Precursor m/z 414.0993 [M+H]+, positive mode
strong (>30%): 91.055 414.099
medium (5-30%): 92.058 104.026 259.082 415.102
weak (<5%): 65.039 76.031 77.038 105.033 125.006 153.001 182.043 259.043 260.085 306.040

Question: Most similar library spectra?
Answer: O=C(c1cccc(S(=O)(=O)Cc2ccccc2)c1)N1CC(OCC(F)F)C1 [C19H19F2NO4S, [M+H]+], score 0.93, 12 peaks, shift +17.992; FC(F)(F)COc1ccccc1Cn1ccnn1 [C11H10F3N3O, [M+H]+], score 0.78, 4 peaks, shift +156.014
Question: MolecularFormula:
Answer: C19H18F3NO4S
Question: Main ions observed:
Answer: 153.001 C7H5O2S+, 104.026 C7H4O+, 91.055 C7H7+, 76.031 C6H4+
Question: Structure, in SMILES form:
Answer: O=C(c1cccc(S(=O)(=O)Cc2ccccc2)c1)N1CCC(O)(C(F)(F)F)C1
Question: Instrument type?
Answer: Bruker timsTOF Pro 2
Question: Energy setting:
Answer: stepped 20/40/60 eV
Question: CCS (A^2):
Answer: 189.3
